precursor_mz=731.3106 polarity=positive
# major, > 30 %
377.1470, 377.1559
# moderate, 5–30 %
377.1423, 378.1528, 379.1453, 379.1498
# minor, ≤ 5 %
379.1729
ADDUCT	[2M+Na]+
NEUTRAL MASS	354.1623
FORMULA	C17H24ClFN4O
INSTRUMENT	Bruker timsTOF Pro 2
COLLISION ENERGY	40 eV
CCS	268.4
